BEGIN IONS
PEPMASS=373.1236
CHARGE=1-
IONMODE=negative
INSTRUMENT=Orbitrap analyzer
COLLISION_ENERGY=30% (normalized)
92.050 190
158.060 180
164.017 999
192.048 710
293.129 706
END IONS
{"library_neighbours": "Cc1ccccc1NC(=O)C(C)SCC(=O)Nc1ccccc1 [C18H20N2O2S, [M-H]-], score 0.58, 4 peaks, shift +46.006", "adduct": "[M+HCOO]-", "neutral_mass": "328.1245", "formula": "C18H20N2O2S", "rdbe": "10", "smiles": "Cc1ccc(NC(=O)CSCC(=O)Nc2ccccc2)c(C)c1"}
